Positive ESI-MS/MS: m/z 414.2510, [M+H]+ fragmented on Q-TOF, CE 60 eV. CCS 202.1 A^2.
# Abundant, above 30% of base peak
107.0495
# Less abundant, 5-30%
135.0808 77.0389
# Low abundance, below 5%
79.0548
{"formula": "C22H31N5O3", "groups": "amide, tertiary amine, benzene ring, piperazine", "smiles": "CCOc1ccc(CN2CCN(C(=O)Cn3nc4n(c3=O)CCCCC4)CC2)cc1"}
